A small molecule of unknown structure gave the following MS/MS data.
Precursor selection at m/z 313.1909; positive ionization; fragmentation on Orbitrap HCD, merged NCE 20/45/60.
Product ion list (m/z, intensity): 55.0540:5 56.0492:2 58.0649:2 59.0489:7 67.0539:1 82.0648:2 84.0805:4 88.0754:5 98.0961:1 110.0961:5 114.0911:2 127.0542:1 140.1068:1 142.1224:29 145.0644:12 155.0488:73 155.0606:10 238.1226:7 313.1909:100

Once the [M+H]+ adduct is accounted for, M = 313.1909 - 1.0073 = 312.1836 Da.
A 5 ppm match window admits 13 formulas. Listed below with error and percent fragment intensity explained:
C19H24N2O2 -0.5 ppm, 100%
C9H22F2N8O2 +0.8 ppm, 99%
C10H26FN6O2P -0.9 ppm, 93%
Equal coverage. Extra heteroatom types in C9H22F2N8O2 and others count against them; C19H24N2O2 stands (-0.5 ppm, RDBE 9).
With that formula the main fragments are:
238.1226 C16H16NO+, loss of C3H9NO
155.0488 C11H7O+, loss of C8H18N2O
142.1224 C8H16NO+, loss of C11H9NO
110.0961 C7H12N+, loss of C12H13NO2
88.0754 C4H10NO+, loss of C15H15NO
59.0489 C3H7O+, loss of C16H18N2O
55.0540 C4H7+, loss of C15H18N2O2
Fragment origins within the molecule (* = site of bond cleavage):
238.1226 *CCC(CC*)NC(=O)c1ccc2ccccc2c1
155.0488 *C(=O)c1ccc2ccccc2c1
142.1224 *C1CCN(CCOC)CC1
110.0961 *CCN1CCC(*)CC1
The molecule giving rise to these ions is COCCN1CCC(NC(=O)c2ccc3ccccc3c2)CC1 (C19H24N2O2).
